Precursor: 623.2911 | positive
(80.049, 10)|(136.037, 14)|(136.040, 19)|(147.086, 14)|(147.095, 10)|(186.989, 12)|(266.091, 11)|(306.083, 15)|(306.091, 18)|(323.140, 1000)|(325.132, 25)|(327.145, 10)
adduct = [2M+Na]+
formula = C14H24N2O3S
fragments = 323.140 C14H24N2NaO3S+
groups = amide; sulfonamide; pyrrolidine
name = N-[1-({bicyclo[2.2.1]heptan-1-yl}methanesulfonyl)pyrrolidin-3-yl]acetamide
smiles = CC(=O)NC1CCN(S(=O)(=O)CC23CCC(CC2)C3)C1
instrument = Bruker timsTOF Pro 2
collision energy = 60 eV
ccs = 242.4
